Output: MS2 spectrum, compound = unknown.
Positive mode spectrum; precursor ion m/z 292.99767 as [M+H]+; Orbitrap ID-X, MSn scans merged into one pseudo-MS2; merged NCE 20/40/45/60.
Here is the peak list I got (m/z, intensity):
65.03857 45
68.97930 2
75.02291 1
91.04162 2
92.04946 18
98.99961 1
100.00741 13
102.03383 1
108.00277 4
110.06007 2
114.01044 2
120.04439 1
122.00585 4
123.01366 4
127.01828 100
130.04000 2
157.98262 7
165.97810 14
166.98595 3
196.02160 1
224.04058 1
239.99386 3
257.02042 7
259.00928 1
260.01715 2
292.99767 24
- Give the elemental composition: C13H9ClN2S2
- Top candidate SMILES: Nc1ccc(Sc2nc3ccccc3s2)c(Cl)c1
